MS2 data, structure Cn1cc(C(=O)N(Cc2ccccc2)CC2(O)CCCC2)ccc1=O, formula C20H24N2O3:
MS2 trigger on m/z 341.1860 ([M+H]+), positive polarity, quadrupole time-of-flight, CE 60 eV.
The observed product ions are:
80.0501 14 C5H6N+
84.0449 11
91.0548 77 C7H7+
95.0129 16
97.0291 7
106.0296 5 C6H4NO+
106.0662 5 C7H8N+
108.0451 35 C6H6NO+
109.0527 67 C6H7NO+
110.0600 33 C6H8NO+
136.0396 39 C7H6NO2+
137.0714 10 C7H9N2O+
138.0555 61 C7H8NO2+
147.0558 8 C8H7N2O+
150.0426 24 C7H6N2O2+
153.0667 9 C7H9N2O2+
154.0505 6
165.0663 100 C8H9N2O2+
184.0762 5 C12H10NO+
203.0817 8 C11H11N2O2+
